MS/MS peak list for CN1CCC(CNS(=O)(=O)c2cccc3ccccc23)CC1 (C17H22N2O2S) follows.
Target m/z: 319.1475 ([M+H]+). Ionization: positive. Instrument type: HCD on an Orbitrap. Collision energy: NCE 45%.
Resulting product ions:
58.0650 = 0.047 [C3H8N+] | 70.0649 = 0.028 [C4H8N+] | 83.0727 = 0.022 [C5H9N+] | 110.0962 = 0.025 [C7H12N+] | 112.1119 = 1.000 [C7H14N+] | 145.0647 = 0.056 | 155.0601 = 0.067 | 319.1476 = 0.094 [C17H23N2O2S+]
